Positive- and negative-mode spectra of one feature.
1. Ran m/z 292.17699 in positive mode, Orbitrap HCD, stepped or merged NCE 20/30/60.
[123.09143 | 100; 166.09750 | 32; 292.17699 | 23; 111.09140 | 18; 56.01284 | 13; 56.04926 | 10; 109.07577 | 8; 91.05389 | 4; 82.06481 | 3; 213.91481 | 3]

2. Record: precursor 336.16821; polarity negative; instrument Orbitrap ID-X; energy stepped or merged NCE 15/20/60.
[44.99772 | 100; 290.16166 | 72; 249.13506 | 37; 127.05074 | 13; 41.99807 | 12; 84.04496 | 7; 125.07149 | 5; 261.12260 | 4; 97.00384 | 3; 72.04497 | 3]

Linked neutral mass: 291.1697 from 292.17699 as [M+H]+, 291.1700 from 336.16821 as [M+HCOO]-
1. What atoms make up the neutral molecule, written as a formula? C14H21N5O2
2. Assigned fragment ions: from the [M+HCOO]- precursor, 290.16166 C14H20N5O2-, 127.05074 C5H7N2O2-, 125.07149 C6H9N2O-, 84.04496 C4H6NO-, 41.99807 CNO-
3. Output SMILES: CCc1onc(C)c1NC(=O)NCc1c(C)nn(C)c1C
